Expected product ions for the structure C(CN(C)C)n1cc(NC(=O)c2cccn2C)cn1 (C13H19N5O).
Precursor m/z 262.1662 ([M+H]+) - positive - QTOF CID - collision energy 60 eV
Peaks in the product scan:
mz:72.0812 ab:100.0 [C4H10N+], mz:70.0658 ab:25.0 [C4H8N+], mz:108.0448 ab:13.5 [C6H6NO+], mz:80.0496 ab:3.5 [C5H6N+]
